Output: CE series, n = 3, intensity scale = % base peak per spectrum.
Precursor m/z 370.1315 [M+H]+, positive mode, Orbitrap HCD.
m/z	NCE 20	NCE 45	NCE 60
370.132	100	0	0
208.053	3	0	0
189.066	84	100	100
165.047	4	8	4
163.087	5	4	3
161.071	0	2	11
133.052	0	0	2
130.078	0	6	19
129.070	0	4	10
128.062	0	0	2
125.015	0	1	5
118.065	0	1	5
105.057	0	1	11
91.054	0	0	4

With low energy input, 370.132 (C20H21ClN3O2+) is the prominent product ion; with high energy input, 189.066 (C10H9N2O2+) is.
1. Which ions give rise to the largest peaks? 189.066 C10H9N2O2+; 161.071 C9H9N2O+; 130.078 C10H10+; 129.070 C10H9+; 105.057 C7H7N+
2. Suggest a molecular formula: C20H20ClN3O2
3. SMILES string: O=C1NCCN1c1ccc(C(=O)N2CCCC2c2cccc(Cl)c2)cc1
